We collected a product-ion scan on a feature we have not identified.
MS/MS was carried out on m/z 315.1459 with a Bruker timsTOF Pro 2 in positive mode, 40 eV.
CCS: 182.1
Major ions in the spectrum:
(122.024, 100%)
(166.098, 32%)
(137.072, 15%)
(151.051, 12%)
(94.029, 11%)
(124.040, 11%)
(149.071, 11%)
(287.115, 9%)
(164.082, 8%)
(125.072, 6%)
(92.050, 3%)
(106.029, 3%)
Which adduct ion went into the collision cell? [M+H]+. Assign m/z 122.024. C6H4NO2+. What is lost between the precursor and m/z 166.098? C8H7NO2. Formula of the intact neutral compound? C16H18N4O3. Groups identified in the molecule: amide, pyridine, pyrimidine. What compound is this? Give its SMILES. CCOc1ccc(C(=O)N2CCc3c(ncn(C)c3=O)C2)cn1.
